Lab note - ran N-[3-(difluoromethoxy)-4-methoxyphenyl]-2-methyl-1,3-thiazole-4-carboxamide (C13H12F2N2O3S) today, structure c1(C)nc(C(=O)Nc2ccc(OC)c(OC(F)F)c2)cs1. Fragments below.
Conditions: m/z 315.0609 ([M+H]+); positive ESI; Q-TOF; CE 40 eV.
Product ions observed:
84.975 2
98.006 10 C4H4NS+
126.001 100 C5H4NOS+
297.051 6 C13H11F2N2O2S+
